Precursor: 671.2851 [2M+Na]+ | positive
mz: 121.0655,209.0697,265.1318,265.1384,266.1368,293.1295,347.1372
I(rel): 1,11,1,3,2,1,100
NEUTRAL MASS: 324.1474
FORMULA: C19H20N2O3
FRAGMENTS: 347.1372 C19H20N2NaO3+, 209.0697 C11H10N2NaO+
GROUPS: amide, lactam, methoxy, benzene ring
NAME: 2-methoxy-N-(2-oxo-1-phenylpyrrolidin-3-yl)-2-phenylacetamide
SMILES: COC(C(=O)NC1CCN(c2ccccc2)C1=O)c1ccccc1
INSTRUMENT: Bruker timsTOF Pro 2
COLLISION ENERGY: 60 eV
CCS: 252.4
